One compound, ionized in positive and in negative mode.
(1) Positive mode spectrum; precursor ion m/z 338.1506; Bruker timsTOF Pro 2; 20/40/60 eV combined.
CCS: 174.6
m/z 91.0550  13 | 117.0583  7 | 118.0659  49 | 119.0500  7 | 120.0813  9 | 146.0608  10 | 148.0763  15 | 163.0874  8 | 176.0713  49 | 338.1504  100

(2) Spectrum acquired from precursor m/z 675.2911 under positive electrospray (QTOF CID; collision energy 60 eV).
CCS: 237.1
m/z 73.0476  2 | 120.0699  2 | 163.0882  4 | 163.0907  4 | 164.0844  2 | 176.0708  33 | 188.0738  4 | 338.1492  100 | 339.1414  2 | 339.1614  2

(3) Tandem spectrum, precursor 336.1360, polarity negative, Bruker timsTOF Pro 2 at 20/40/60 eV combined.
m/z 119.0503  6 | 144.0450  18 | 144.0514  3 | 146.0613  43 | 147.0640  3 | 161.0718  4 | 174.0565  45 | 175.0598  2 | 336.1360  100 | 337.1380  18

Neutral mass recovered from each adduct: 337.1433 from 338.1506 as [M+H]+; 337.1419 from 675.2911 as [2M+H]+; 337.1433 from 336.1360 as [M-H]-.
1. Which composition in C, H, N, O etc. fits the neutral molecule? C19H19N3O3
2. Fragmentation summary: from the [2M+H]+ precursor, 338.1492 C19H20N3O3+, 176.0708 C10H10NO2+, 163.0882 C9H11N2O+
3. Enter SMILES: CC(NC(=O)C1CC1c1cccnc1)c1ccc2c(c1)NC(=O)CO2
